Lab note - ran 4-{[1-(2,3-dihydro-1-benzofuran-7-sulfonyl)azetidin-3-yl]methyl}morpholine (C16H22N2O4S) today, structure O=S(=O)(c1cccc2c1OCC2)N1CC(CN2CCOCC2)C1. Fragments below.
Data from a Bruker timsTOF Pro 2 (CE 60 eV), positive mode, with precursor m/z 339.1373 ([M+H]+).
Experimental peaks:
strong (>30%): 100.0762
medium (5-30%): 70.0657 72.0810 91.0545 98.0608 118.0659 119.0497
weak (<5%): 130.0657
